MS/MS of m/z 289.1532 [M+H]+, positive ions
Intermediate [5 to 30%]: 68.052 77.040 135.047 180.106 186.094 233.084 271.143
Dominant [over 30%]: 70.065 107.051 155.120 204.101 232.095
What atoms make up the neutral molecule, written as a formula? C16H20N2O3
Assign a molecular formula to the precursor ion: C16H21N2O3+
Can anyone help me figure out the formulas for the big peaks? 204.101 C12H14NO2+; 107.051 C7H7O+; 70.065 C4H8N+
Any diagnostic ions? 77.040 = phenyl, 70.065 = pyrrolinium (proline/pyrrolidine immonium)
Annotation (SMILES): O=C(NC1CC1)C1CCCN1C(=O)Cc1ccccc1O
MS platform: Bruker timsTOF Pro 2
Which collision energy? 20/40/60 eV combined
CCS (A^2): 167.1
